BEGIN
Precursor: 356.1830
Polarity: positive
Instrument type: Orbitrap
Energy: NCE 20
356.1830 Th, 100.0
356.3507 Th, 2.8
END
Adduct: [M+Na]+
Candidate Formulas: C19H27NO4 (-0.7 ppm), C12H24FN7O3 (+3.9 ppm), C12H24F5N5 (-4.2 ppm), C20H23N5 (-4.7 ppm); 13 CHNOPSFCl formulas within 5 ppm
Formula: C19H27NO4
